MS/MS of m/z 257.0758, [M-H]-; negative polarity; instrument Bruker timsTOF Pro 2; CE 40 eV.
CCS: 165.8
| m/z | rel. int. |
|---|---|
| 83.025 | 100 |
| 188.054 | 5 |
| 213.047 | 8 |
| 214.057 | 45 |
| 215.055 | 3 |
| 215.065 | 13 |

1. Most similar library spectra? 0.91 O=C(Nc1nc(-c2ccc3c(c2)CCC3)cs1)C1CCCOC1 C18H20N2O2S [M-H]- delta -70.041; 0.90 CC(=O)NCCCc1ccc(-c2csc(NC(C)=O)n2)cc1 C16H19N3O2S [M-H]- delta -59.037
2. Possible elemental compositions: C9H17F2O4P (-0.7 ppm), C14H14N2OS (+1.5 ppm), C9H9F3N6 (-3.9 ppm), C8H16F2N2O3S (-7.3 ppm); 27 CHNOPSFCl formulas within 10 ppm
3. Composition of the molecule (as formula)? C14H14N2OS
4. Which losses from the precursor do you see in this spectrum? C2H2O (ketene) to 215.065
5. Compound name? N-[4-(2,3-dihydro-1H-inden-5-yl)-1,3-thiazol-2-yl]acetamide
6. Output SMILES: C1CCc2cc(-c3csc(NC(C)=O)n3)ccc21
